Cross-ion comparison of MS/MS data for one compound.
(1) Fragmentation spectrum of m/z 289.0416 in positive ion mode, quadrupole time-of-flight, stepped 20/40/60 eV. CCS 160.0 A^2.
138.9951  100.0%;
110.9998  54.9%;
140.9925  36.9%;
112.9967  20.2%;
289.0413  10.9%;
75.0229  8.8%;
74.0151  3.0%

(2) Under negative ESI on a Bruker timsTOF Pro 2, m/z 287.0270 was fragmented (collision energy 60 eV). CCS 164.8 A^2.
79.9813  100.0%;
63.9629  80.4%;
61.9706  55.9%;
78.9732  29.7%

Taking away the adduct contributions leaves 288.0343 from 289.0416 as [M+H]+, 288.0343 from 287.0270 as [M-H]-.
- Which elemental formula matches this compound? C11H13ClN2O3S
- Fragment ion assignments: from the [M+H]+ precursor, 138.9951 C7H4ClO+; 110.9998 C6H4Cl+; 75.0229 C6H3+; 74.0151 C6H2+
- Deduced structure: NS(=O)(=O)C1CCN(C(=O)c2ccc(Cl)cc2)C1
- Identify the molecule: 1-(4-chlorobenzoyl)pyrrolidine-3-sulfonamide
